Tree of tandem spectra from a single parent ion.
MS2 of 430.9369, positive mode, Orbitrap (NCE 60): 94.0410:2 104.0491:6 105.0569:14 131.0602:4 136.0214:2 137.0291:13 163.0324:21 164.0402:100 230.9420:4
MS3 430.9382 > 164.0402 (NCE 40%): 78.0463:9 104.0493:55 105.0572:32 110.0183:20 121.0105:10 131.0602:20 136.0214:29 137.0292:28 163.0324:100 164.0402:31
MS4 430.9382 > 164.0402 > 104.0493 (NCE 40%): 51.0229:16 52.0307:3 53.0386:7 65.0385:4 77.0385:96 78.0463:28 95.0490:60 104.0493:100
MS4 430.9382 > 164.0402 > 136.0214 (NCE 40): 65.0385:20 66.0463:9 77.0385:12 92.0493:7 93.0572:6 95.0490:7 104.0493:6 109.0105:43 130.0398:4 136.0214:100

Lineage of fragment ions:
C14H12IN2O2S2+ -(C6H4IO2S)-> C8H8N2S+ -(CH2N)-> C7H6NS+
{"adduct": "[M+H]+", "formula": "C14H11IN2O2S2", "smiles": "c1ccc(C)c2nc(NS(=O)(=O)c3ccc(I)cc3)sc12"}
